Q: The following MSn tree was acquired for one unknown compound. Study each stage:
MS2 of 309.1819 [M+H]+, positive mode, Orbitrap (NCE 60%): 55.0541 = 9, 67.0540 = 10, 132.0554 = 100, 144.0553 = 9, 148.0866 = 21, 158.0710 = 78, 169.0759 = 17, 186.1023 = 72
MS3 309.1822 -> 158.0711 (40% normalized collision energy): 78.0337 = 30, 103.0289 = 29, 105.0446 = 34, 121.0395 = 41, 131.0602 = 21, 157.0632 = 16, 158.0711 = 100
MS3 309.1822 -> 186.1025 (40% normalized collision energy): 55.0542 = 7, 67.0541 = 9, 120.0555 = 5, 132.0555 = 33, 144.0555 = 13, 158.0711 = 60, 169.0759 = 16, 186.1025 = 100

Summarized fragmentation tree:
C17H21N6+ -(C8H13N3)-> C9H8N3+
C17H21N6+ -(C6H9N3)-> C11H12N3+
1. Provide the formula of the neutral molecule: C17H20N6
2. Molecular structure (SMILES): Cc1cnc(N(C)C2CCCN(c3ncccc3C#N)C2)nc1
